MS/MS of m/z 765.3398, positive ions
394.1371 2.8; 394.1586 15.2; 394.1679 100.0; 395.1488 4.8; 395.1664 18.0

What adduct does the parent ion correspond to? [2M+Na]+
Deduce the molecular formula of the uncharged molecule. C19H22FN5O2
MS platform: Bruker timsTOF Pro 2
Collision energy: 20 eV
CCS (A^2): 268.0
